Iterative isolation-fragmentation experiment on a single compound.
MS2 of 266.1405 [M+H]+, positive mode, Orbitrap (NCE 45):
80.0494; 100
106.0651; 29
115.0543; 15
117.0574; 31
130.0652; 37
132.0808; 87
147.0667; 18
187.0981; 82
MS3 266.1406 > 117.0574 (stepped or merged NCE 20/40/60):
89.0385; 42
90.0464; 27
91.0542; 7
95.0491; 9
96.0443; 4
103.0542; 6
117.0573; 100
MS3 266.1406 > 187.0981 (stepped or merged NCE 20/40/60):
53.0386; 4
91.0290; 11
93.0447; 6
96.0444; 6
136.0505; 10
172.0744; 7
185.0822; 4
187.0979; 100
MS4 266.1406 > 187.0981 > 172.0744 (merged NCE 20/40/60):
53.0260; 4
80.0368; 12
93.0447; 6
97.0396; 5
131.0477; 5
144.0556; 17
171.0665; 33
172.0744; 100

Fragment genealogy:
C15H16N5+ -(C7H9N4)-> C8H7N+
C15H16N5+ -(C5H5N)-> C10H11N4+ -(CH3)-> C9H8N4+
- Formula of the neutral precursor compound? C15H15N5
- Molecular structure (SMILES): N1(c2nc(C)cc(C#N)n2)CCCC1c1cccnc1
